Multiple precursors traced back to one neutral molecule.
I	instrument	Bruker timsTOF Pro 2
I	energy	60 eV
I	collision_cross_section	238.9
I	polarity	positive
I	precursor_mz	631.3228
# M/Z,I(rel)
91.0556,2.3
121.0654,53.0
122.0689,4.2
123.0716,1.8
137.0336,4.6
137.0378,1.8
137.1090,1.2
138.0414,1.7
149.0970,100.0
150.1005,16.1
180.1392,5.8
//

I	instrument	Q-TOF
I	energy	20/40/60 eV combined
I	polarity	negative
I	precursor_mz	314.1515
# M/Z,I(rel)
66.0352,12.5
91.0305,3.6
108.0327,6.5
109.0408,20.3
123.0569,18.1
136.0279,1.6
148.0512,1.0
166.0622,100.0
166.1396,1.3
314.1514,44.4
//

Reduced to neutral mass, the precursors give 315.1578 from 631.3228 as [2M+H]+; 315.1588 from 314.1515 as [M-H]-.
Question: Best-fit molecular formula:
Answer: C17H21N3O3
Question: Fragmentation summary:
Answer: from the [2M+H]+ precursor, 180.1392 C11H18NO+, 149.0970 C10H13O+, 137.0336 C6H5N2O2+, 121.0654 C8H9O+
Question: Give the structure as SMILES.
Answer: COc1ccc(CC(C)N(C)C(=O)c2cc(C(N)=O)c[nH]2)cc1
Question: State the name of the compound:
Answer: N2-[1-(4-methoxyphenyl)propan-2-yl]-N2-methyl-1H-pyrrole-2,4-dicarboxamide
